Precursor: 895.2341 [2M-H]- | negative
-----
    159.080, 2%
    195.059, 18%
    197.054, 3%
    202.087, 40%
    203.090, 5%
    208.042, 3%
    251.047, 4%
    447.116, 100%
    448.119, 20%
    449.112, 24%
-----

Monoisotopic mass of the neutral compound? 448.1224. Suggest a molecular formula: C22H25ClN2O4S. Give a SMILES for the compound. CNS(=O)(=O)c1cccc2c1CCN(C(=O)C1(c3ccccc3Cl)CCOCC1)C2. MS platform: Bruker timsTOF Pro 2. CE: 60 eV. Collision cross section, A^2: 276.0.
